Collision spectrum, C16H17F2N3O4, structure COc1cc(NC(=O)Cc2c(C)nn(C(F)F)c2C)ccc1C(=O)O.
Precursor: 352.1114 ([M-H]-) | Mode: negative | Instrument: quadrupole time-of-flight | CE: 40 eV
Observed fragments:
high, over 30%: 107.0380 [C6H5NO-]; 109.0775 [C6H9N2-]; 118.0304 [C7H4NO-]; 119.0616 [C7H7N2-]; 122.0613 [C7H8NO-]; 134.0250 [C7H4NO2-]; 139.0680 [C7H8FN2-]; 178.0149 [C8H4NO4-]
CCS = 184.1
